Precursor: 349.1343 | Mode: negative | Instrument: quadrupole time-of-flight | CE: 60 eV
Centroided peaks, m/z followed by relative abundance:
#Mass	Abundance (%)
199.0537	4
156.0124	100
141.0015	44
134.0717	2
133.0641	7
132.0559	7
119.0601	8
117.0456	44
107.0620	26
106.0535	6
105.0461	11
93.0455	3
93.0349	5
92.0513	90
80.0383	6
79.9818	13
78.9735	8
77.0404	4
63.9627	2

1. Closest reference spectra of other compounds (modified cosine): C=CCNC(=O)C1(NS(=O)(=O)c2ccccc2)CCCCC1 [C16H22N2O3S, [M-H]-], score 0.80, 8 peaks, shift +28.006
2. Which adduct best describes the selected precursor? [M-H]-
3. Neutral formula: C16H22N4O3S
4. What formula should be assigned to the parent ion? C16H21N4O3S-
5. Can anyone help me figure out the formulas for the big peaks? 156.0124 C6H6NO2S-; 117.0456 C7H5N2-; 92.0513 C6H6N-
6. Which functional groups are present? methoxy, tertiary amine, sulfonamide, benzene ring, pyrrolidine, imidazole
7. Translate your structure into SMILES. COC1CC(c2ncc[nH]2)N(CCNS(=O)(=O)c2ccccc2)C1
